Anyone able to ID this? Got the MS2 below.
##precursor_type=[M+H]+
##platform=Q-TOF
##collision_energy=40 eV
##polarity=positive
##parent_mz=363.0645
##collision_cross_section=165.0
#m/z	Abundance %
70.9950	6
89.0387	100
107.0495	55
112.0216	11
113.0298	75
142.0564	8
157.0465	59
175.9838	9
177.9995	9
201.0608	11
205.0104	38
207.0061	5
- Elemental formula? C14H16F2N2O3S2
- Structure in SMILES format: Cc1nc(C)c(S(=O)(=O)N(C)Cc2ccc(OC(F)F)cc2)s1
